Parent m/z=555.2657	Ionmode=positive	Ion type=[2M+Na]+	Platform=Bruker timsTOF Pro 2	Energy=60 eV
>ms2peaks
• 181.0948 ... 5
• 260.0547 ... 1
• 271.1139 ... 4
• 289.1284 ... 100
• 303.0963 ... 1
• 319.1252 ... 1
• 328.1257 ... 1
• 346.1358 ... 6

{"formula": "C12H18N4O3", "groups": "amide; alcohol", "smiles": "CN(C)c1cnc(C(=O)NCC2(O)CCOC2)cn1", "name": "5-(dimethylamino)-N-[(3-hydroxyoxolan-3-yl)methyl]pyrazine-2-carboxamide"}
